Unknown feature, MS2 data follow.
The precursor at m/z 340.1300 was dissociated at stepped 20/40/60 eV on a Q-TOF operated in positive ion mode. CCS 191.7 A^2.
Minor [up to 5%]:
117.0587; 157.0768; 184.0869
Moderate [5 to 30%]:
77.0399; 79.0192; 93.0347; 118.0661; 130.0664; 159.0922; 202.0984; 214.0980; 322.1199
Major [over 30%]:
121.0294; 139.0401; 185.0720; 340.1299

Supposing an [M+H]+ ion, M works out to 340.1300 - 1.0073 = 339.1227 Da.
Note: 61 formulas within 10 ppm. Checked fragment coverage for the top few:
C11H17N9O2S +0.4 ppm, 100%
C15H18FN3O5 -1.0 ppm, 100%
C18H17N3O4 +2.4 ppm, 100%
Fragment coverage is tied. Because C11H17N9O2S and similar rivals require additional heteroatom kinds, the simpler C18H17N3O4 is chosen (+2.4 ppm; RDBE 12).
Identify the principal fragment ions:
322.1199 C18H16N3O3+, loss of water (H2O)
202.0984 C11H12N3O+, loss of C7H6O3
185.0720 C11H9N2O+, loss of C7H9NO3
139.0401 C7H7O3+, loss of C11H11N3O
121.0294 C7H5O2+, loss of C11H13N3O2
Assigned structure Cc1oc(CNC(=O)c2cnn(-c3ccccc3)c2C)cc1C(=O)O; molecular formula C18H17N3O4.
